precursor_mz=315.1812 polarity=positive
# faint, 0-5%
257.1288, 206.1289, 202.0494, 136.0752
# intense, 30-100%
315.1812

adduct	[M+H]+
formula	C17H22N4O2
smiles	COc1cc(Nc2ccc(NC(=O)CC(C)C)cc2)nc(C)n1
instrument	Orbitrap ID-X
collision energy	NCE 20
